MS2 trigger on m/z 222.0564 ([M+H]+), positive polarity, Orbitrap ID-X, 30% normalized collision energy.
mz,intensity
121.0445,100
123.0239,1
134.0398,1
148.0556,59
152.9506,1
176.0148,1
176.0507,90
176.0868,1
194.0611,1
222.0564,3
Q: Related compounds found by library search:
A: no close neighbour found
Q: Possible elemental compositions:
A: C11H8FNO3 (+1.4 ppm), C8H13Cl2N3 (+2.1 ppm), C8H9F2NO4 (-3.8 ppm); 7 CHNOPSFCl formulas within 5 ppm
Q: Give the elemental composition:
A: C11H8FNO3
Q: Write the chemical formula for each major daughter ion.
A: 176.0507 C10H7FNO+; 148.0556 C9H7FN+
Q: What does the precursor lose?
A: CH2O2 (formic acid (or H2O + CO)) to 176.0507
Q: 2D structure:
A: O=C(O)Cc1coc(-c2ccc(F)cc2)n1
